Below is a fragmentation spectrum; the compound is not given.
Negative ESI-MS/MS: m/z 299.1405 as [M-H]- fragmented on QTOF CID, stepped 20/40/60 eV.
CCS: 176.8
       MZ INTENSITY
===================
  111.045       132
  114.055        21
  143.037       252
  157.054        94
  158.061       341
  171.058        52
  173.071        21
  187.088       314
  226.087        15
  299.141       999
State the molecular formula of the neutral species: C17H20N2O3
Suggested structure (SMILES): COc1cc(CNC(=O)C2CC(C)(O)C2)c2ccccc2n1
